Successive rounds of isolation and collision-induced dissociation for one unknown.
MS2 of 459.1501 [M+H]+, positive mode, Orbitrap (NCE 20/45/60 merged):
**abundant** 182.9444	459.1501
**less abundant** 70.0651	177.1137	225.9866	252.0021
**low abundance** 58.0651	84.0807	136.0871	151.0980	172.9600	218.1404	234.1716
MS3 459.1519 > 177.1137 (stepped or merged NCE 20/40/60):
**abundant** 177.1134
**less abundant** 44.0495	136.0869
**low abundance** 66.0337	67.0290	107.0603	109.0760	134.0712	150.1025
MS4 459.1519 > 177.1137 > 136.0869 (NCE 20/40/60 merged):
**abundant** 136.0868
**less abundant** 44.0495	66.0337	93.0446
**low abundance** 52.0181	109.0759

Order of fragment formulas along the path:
C21H28BrN6O+ -(C12H15BrN2O)-> C9H13N4+ -(C2H3N)-> C7H10N3+
Q: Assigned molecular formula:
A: C21H27BrN6O
Q: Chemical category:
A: Diazinanes / Piperazines
Q: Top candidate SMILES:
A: Cc1cc(N2CCN(C)CC2)nc(N2CCN(C(=O)c3ccc(Br)cc3)CC2)n1
